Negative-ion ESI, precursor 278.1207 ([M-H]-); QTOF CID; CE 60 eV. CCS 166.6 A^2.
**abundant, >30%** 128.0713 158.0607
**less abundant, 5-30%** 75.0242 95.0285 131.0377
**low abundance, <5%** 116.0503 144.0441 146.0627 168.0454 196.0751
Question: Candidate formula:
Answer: C15H18FNO3
Question: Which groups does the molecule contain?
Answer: carboxylic acid, amide, benzene ring, piperidine, aryl fluoride
Question: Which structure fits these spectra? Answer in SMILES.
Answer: CC(C(=O)N1CCCCC1C(=O)O)c1ccccc1F
